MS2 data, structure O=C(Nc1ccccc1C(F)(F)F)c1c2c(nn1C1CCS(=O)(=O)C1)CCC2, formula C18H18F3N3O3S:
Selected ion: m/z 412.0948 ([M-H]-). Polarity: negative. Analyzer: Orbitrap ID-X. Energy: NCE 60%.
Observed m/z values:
Big peaks (above 30% of base peak): 107.061 [C6H7N2-]
Mid-size peaks (5-30%): 41.998 [CNO-], 52.019, 63.962 [O2S-], 105.045 [C6H5N2-], 160.037 [C7H5F3N-], 186.016, 234.066, 274.079, 294.085
Small peaks (below 5%): 251.079, 254.073
